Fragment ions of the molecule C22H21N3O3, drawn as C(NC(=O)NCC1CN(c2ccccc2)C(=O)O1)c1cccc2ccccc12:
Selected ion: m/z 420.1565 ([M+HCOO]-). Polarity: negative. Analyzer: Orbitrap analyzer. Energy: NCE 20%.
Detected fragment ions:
#mass	RelativeIntensity
44.9976	100
92.0499	2
147.0918	4
182.0601	2
191.0815	54
330.1599	68
